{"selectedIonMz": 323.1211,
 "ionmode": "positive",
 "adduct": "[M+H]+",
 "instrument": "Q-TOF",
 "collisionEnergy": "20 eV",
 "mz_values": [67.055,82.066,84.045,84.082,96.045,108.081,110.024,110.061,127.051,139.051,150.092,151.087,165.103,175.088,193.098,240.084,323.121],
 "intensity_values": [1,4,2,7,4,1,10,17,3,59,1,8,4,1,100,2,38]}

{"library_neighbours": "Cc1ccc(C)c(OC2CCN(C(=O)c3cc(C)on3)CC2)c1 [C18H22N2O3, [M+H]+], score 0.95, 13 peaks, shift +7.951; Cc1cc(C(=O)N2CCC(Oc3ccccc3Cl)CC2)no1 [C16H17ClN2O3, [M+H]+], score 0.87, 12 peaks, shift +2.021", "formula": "C16H16F2N2O3", "smiles": "Cc1cc(C(=O)N2CCC(Oc3ccc(F)cc3F)CC2)no1", "name": "4-(2,4-difluorophenoxy)-1-(5-methyl-1,2-oxazole-3-carbonyl)piperidine"}
